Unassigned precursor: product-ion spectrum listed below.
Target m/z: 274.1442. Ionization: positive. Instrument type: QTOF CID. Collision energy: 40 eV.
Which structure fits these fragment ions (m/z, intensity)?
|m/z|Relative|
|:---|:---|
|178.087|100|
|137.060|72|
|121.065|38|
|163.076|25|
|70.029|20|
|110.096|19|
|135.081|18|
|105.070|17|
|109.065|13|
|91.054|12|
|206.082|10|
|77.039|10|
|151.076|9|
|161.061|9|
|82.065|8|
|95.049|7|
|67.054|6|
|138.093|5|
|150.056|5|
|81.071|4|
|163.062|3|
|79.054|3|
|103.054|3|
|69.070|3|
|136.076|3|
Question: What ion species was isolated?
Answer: [M+H-H2O]+
Question: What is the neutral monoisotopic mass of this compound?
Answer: 291.1471
Question: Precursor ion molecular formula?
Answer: C16H20NO3+
Question: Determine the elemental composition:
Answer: C16H21NO4
Question: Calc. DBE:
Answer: 7
Question: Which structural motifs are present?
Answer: amide; alcohol; methoxy; benzene ring
Question: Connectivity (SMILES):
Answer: COc1ccc2c(c1)OCCN(C(=O)C(C)(O)C1CC1)C2
